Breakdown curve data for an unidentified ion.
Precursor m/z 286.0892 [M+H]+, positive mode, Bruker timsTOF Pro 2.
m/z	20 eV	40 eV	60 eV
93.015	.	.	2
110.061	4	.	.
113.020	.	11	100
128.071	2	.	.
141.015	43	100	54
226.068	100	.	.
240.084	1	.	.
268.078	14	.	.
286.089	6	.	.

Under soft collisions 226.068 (C11H10F2NO2+) leads; under hard collisions 113.020 (C6H3F2+) leads.
Fragments: 268.078 C13H12F2NO3+; 226.068 C11H10F2NO2+; 141.015 C7H3F2O+; 113.020 C6H3F2+
Formula: C13H13F2NO4
Smiles: C1C(CC(=O)O)OCCN1C(=O)c1cc(F)ccc1F
